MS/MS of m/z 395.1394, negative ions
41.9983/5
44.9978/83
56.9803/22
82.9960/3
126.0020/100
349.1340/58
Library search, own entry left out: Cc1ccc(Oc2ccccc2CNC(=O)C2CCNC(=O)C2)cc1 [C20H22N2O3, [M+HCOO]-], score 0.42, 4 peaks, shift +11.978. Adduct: [M+HCOO]-. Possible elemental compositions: C16H22N4O3S (-0.2 ppm), C10H21F3N4O6 (-0.3 ppm), C17H15FN8 (+2.4 ppm), C10H25Cl2FN6O2 (+3.4 ppm); 35 CHNOPSFCl formulas within 5 ppm. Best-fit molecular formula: C16H22N4O3S. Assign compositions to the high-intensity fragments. 349.1340 C16H21N4O3S-; 126.0020 C5H4NOS-; 41.9983 CNO-. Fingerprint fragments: 41.9983 = cyanate. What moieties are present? amide, lactam, tertiary amine, piperidine, thiophene. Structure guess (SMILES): c1(C(N)=O)ccc(C(=O)NC2CCN(C3CCN(C)C3=O)CC2)s1. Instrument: Orbitrap ID-X, MSn scans merged into one pseudo-MS2. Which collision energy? stepped or merged NCE 15/20/40/60.
